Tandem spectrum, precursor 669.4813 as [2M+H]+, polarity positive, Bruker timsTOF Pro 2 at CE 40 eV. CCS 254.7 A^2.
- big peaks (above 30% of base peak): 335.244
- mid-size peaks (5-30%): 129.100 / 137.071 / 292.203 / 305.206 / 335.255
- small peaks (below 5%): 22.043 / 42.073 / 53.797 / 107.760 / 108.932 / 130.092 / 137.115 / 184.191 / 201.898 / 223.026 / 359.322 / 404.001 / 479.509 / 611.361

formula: C18H30N4O2
smiles: CC(C)C1N(C)CC12CC(O)C(NC(=O)CCc1ccn(C)n1)C2
